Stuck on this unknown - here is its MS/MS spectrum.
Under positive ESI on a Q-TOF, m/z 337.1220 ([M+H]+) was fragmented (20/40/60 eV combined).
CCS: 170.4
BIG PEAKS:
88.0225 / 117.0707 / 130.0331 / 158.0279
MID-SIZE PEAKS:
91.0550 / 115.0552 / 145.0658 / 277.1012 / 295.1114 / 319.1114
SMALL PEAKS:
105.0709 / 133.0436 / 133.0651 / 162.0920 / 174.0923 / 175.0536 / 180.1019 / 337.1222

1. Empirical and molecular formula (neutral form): C16H20N2O4S
2. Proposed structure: CC(=O)N1CSCC1C(=O)NCC(Cc1ccccc1)C(=O)O
